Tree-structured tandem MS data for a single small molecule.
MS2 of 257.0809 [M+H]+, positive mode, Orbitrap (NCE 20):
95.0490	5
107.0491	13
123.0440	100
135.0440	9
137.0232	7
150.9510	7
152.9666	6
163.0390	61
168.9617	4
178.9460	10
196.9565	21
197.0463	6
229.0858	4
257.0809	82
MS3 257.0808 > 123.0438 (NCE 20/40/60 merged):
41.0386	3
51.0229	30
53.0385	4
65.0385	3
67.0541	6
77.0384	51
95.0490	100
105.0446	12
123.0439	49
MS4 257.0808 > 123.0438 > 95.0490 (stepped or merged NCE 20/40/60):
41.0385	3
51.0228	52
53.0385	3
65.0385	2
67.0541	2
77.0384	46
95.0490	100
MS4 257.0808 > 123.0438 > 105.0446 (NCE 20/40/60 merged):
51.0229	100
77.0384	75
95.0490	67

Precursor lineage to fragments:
C15H13O4+ -(C8H6O2)-> C7H7O2+ -(CO)-> C6H7O+
formula: C15H12O4
class: Isoflavans
smiles: c1cc(C2COc3cc(O)ccc3C2=O)ccc1O
name: s-dihydrodaidzein
main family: Fabaceae
